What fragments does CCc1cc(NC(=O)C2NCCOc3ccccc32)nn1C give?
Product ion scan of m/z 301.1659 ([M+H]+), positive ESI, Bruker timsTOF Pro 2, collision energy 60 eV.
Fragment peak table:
# strong, over 30%
148.076 [C9H10NO+],131.050 [C9H7O+],103.055 [C8H7+]
# medium, 5 to 30%
146.061 [C9H8NO+],136.088 [C7H10N3+],133.053 [C6H5N4+],126.103 [C6H12N3+],121.065 [C8H9O+],120.081 [C8H10N+],120.046 [C7H6NO+],118.065 [C8H8N+],107.050 [C7H7O+],98.072 [C4H8N3+],91.055 [C7H7+],77.039 [C6H5+]
